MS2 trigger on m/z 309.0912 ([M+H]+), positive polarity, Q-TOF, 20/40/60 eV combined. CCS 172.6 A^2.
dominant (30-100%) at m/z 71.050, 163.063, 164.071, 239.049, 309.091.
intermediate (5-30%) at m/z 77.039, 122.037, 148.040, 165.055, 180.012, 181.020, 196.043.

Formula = C14H16N2O4S
Diagnostic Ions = 77.039 = phenyl
Smiles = COc1ccc(-c2nnc(SC3CCOC3)o2)cc1OC
